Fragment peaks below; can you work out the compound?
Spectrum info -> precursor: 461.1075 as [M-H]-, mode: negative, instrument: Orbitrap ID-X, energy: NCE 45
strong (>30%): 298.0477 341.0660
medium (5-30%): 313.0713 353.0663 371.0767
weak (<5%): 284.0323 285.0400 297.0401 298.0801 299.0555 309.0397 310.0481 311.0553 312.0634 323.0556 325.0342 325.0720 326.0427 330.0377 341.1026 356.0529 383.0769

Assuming [M-H]-, subtracting the adduct gives 461.1075 + 1.0073 = 462.1148 Da for the neutral.
186 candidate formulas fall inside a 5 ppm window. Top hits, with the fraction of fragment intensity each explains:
C19H14N10O5 -0.2 ppm, 100%
C15H19FN6O10 +0.2 ppm, 100%
C21H17F3N4O5 -0.7 ppm, 100%
C22H22O11 -3.1 ppm, 100%
Result: C22H22O11 (-3.1 ppm, RDBE 12). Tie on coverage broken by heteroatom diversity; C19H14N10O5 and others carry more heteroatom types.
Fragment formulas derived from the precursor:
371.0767 C19H15O8-, loss of C3H6O3
353.0663 C19H13O7-, loss of C3H8O4
341.0660 C18H13O7-, loss of C4H8O4
313.0713 C17H13O6-, loss of C5H8O5
298.0477 C16H10O6-, loss of C6H11O5
Best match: Isoscoparin (C22H22O11), SMILES COc1cc(-c2cc(=O)c3c(O)c(C4OC(CO)C(O)C(O)C4O)c(O)cc3o2)ccc1O
What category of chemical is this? Flavonoids
